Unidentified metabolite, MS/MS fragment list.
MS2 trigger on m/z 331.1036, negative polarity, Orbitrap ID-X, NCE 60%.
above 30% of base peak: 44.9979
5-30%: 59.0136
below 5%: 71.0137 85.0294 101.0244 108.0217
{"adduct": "[M+HCOO]-", "neutral_mass": "286.1053", "diagnostic_ions": "59.0136 = acetate or sugar cross-ring ion", "formula": "C13H18O7", "rdbe": "5", "class": "Organooxygen compounds", "np_class": "Shikimates and Phenylpropanoids / Phenylpropanoids (C6-C3)", "groups": "alcohol, methoxy, glycoside, benzene ring", "smiles": "C1(Oc2ccc(OC)cc2)OC(CO)C(O)C(O)C1O", "name": "Methylarbutin"}
